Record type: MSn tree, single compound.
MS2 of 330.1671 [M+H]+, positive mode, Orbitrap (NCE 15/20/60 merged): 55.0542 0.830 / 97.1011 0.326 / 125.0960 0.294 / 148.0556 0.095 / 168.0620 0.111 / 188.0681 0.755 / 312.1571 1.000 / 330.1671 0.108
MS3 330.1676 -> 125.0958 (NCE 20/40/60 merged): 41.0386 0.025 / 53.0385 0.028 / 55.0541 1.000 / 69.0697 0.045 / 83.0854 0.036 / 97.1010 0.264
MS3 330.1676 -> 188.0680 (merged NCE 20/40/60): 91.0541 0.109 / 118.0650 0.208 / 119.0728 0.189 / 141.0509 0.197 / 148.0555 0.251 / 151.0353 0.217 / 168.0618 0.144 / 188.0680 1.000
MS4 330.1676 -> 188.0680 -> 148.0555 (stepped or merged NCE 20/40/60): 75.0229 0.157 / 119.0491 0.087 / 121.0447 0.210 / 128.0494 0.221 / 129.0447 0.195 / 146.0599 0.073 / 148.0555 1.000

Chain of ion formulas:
C17H23F3NO2+ -(C9H10F3NO)-> C8H13O+
C17H23F3NO2+ -(C8H14O2)-> C9H9F3N+ -(F2H2)-> C9H7FN+
formula: C17H22F3NO2
smiles: O=C(CC1CCCCC1)NCC(O)c1ccc(C(F)(F)F)cc1
